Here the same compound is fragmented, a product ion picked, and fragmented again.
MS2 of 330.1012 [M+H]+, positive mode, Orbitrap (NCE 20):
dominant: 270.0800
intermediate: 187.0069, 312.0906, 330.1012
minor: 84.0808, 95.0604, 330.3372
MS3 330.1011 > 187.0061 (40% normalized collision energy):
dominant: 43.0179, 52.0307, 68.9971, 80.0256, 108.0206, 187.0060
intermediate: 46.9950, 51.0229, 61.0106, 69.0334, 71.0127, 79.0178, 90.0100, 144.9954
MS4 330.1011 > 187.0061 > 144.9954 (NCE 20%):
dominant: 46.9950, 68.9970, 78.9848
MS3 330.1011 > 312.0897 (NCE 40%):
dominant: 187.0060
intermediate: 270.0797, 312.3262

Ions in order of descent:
C14H20NO6S+ -(C7H13NO2)-> C7H7O4S+ -(C2H2O)-> C5H5O3S+
C14H20NO6S+ -(H2O)-> C14H18NO5S+
{"formula": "C14H19NO6S", "smiles": "Cc1oc(C(=O)N2CCCCC2CC(=O)O)cc1S(C)(=O)=O"}
